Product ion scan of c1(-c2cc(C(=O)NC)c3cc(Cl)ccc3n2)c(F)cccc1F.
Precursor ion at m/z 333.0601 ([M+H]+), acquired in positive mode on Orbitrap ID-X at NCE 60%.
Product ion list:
58.029 28 C2H4NO+
162.010 84 C9H5ClN+
164.026 10 C9H7ClN+
180.021 45
221.064 9 C15H8FN+
274.023 13 C15H7ClF2N+
275.031 23 C15H8ClF2N+
276.039 100 C15H9ClF2N+
292.034 77
305.065 48 C16H12ClF2N2+
333.060 39 C17H12ClF2N2O+
